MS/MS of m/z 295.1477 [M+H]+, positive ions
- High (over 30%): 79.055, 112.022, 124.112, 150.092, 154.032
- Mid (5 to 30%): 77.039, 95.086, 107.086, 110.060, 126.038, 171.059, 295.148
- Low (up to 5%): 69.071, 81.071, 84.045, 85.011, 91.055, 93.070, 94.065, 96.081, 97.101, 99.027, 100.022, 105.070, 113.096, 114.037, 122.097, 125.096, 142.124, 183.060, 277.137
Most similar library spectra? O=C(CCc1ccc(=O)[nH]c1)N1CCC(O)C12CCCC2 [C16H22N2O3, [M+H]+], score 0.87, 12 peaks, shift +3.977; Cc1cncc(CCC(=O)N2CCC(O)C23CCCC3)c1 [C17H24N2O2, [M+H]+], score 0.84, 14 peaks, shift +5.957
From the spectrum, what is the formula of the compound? C15H22N2O2S
Main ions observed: 154.032 C7H8NOS+; 150.092 C9H12NO+; 124.112 C8H14N+; 112.022 C5H6NS+; 79.055 C6H7+
Elucidated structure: Cc1ncsc1CCC(=O)N1CCC(O)C12CCCC2
Instrument: Bruker timsTOF Pro 2
Collision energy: 40 eV
Collision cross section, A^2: 173.7
